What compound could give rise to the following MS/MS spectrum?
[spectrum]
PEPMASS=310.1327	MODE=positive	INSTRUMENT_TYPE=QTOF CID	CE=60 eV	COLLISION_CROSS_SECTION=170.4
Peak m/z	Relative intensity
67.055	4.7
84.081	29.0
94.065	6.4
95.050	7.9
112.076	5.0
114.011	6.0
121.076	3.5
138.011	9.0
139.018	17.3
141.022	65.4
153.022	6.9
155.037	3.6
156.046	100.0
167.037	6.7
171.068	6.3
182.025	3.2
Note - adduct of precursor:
[M+H]+
Neutral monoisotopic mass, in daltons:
309.1244
Precursor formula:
C15H21ClN3O2+
For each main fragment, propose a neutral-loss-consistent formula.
156.046 C10H6NO+; 153.022 C7H6ClN2+; 138.011 C7H5ClN+; 95.050 C6H7O+; 84.081 C5H10N+
Note: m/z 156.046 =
C10H6NO+
Which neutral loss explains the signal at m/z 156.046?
C5H15ClN2O
Best-fit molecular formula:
C15H20ClN3O2
What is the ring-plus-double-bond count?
7
Structural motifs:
amide, lactam, aniline nitrogen, benzene ring, aryl chloride
Which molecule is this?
N-[3-chloro-2-(dimethylamino)phenyl]-7-oxoazepane-2-carboxamide
Report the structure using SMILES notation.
CN(C)c1c(Cl)cccc1NC(=O)C1CCCCC(=O)N1
